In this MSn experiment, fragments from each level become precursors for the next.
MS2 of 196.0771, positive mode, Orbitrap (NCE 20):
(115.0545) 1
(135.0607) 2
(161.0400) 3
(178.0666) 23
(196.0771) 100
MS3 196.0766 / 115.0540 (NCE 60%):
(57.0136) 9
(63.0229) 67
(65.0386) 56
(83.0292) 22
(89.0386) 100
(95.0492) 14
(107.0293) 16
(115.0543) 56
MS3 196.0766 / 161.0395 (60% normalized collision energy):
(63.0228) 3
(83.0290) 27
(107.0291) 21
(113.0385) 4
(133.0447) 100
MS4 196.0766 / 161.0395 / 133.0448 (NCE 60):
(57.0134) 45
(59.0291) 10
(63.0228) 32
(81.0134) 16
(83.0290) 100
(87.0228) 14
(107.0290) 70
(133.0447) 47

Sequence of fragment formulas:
C10H11FNO2+, minus CH4FNO2 gives C9H7+
C10H11FNO2+, minus H5NO gives C10H6FO+, minus CO gives C9H6F+
Q: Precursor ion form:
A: [M+H]+
Q: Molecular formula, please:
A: C10H10FNO2
Q: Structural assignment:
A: O=C(O)c1cc(F)cc2c1CNCC2
